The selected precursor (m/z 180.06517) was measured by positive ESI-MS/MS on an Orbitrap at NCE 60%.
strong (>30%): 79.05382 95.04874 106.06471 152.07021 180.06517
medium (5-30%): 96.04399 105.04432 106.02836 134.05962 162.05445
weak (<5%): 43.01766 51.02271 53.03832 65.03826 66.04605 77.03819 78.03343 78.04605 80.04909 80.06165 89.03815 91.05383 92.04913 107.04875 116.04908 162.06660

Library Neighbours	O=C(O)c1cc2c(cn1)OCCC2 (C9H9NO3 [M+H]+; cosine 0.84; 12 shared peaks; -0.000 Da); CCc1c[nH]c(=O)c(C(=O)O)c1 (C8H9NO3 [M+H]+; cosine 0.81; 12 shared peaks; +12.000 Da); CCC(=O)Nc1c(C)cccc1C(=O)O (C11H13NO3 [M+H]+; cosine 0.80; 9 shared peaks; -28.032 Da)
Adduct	[M+H]+
Formula	C9H9NO3
Fragments	162.05445 C9H8NO2+; 152.07021 C8H10NO2+; 106.06471 C7H8N+; 106.02836 C6H4NO+; 96.04399 C5H6NO+
Groups	carboxylic acid; pyridine
Smiles	O=C(O)c1cc2c([nH]c1=O)CCC2
